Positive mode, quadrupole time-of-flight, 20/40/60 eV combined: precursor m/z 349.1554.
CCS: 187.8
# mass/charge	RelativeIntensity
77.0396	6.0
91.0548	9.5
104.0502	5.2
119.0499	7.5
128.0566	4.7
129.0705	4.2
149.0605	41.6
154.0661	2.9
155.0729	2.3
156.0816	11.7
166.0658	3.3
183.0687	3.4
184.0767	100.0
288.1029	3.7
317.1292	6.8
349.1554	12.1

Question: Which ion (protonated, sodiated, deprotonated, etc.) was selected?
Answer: [M+H]+
Question: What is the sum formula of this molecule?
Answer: C21H20N2O3
Question: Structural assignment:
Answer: COCc1ccccc1C(=O)NCc1ccc(Oc2ccccc2)nc1
